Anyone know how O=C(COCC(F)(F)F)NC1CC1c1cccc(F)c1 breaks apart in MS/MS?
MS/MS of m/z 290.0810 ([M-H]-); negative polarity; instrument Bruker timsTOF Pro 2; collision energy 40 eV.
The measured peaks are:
> 30 %: 188.0519 [C11H7FNO-] 174.0720 [C11H9FN-] 160.0569 [C10H7FN-] 79.0008 [C2HF2O-] 68.9966 [CF3-] | 5–30 %: 199.0439 172.0566 [C11H7FN-] 158.0413 [C10H5FN-] 146.0411 [C9H5FN-] 133.0455 [C9H6F-] 99.0065 [C2H2F3O-] 95.0303 [C6H4F-]
Collision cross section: 164.4
